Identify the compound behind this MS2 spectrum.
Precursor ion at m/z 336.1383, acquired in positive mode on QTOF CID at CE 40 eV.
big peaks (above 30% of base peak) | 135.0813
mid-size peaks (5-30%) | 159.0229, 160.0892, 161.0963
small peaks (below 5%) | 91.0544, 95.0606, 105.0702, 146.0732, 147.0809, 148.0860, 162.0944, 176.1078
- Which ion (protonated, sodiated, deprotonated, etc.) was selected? [M+H]+
- Formula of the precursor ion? C16H22N3O3S+
- Fragmentation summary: 176.1078 C11H14NO+, 161.0963 C11H13O+, 160.0892 C6H14N3S+, 135.0813 C9H11O+, 105.0702 C8H9+
- What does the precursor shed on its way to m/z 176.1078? C5H8N2O2S
- What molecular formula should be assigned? C16H21N3O3S
- Structure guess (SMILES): COc1ccc2c(c1)N(S(=O)(=O)c1cn(C)c(C)n1)CCCC2
- Known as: 1-[(1,2-dimethyl-1H-imidazol-4-yl)sulfonyl]-8-methoxy-2,3,4,5-tetrahydro-1H-1-benzazepine
